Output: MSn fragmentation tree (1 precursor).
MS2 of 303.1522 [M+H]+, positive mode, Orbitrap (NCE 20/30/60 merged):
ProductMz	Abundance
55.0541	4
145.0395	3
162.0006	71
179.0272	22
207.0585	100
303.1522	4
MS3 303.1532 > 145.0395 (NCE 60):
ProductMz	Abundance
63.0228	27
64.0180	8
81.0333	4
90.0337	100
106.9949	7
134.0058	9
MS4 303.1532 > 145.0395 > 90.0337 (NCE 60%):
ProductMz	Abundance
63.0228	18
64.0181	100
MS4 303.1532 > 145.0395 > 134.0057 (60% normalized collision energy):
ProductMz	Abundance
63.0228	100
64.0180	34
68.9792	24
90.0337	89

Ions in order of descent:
C17H23N2OS+ -(C9H18S)-> C8H5N2O+ -(C2HNO)-> C6H4N+
{"formula": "C17H22N2OS", "smiles": "C(C)Sc1nc2ccccc2c(=O)n1C1CCC(C)CC1"}
